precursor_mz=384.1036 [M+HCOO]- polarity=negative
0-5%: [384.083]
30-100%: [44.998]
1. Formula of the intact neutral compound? C15H18FN3O3S
2. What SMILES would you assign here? CCOc1ccc(S(=O)(=O)N2CC(Cn3ccnc3)C2)cc1F
3. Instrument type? Orbitrap ID-X
4. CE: NCE 30%
